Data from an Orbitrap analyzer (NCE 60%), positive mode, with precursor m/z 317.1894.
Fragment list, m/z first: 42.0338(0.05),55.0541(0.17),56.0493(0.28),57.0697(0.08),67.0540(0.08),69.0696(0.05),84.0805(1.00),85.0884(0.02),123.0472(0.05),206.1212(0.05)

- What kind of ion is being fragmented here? [M+H]+
- If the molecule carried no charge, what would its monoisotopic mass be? 316.1821
- Looking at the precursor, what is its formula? C15H29N2O3S+
- Assign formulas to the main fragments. 84.0805 C5H10N+, 56.0493 C3H6N+, 55.0541 C4H7+
- Peak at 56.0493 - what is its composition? C3H6N+
- Seeing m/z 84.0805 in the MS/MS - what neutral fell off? C10H19NO3S
- Key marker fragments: 84.0805 = tetrahydropyridinium (piperidine type); 57.0697 = butyl cation
- Deduce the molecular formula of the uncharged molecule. C15H28N2O3S
- Double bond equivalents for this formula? 3
- Moieties: sulfone; urea; piperidine
- Give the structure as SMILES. CC(C)CS(=O)(=O)C1CCN(C(=O)NC2CCCC2)CC1
